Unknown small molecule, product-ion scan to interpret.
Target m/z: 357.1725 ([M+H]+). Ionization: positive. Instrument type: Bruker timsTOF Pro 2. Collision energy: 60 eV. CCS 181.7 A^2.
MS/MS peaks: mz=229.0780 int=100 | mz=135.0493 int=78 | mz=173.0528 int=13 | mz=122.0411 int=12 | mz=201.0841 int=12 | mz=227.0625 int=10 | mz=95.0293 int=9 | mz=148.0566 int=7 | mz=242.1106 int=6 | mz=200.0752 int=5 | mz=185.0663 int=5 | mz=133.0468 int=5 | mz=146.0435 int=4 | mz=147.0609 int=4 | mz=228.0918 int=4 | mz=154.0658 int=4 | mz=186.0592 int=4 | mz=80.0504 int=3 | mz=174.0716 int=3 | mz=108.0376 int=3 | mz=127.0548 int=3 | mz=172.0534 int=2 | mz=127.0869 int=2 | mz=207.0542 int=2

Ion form [M+H]+; neutral M computed as 357.1725 - 1.0073 = 356.1652.
Accurate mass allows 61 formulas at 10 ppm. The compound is C19H21FN4O2 (+1.0 ppm, 11 rings plus double bonds).
Fragment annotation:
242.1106 C14H13FN3+, loss of C5H9NO2
229.0780 C13H10FN2O+, loss of C6H12N2O
227.0625 C13H8FN2O+, loss of C6H14N2O
201.0841 C12H10FN2+, loss of C7H12N2O2
200.0752 C12H9FN2+, loss of C7H13N2O2
173.0528 C10H6FN2+, loss of C9H16N2O2
95.0293 C6H4F+, loss of C13H18N4O2
ID: CN1CCCN(C(=O)c2nn(-c3ccccc3F)c3c2CCC3)CC1=O  FORMULA: C19H21FN4O2
